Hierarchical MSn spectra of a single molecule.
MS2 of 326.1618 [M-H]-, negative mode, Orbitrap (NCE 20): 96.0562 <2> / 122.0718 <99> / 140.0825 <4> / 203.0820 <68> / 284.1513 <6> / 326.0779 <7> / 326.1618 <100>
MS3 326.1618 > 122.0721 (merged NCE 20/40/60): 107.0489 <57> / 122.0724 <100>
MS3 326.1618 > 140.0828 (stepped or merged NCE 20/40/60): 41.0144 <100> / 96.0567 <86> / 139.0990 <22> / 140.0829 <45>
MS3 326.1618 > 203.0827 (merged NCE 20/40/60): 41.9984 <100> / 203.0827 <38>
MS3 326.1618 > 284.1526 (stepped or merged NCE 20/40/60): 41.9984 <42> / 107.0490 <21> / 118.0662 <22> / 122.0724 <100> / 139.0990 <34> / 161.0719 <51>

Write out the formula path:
C17H20N5O2- -(C11H12N2O2)-> C6H8N3-
C17H20N5O2- -(C6H9N3)-> C11H11N2O2-
C17H20N5O2- -(C2H2O)-> C15H18N5O-
FORMULA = C17H21N5O2
SMILES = c1(C(C)NC(=O)c2ccc3c(c2)CCN3C(C)=O)n[nH]c(CC)n1
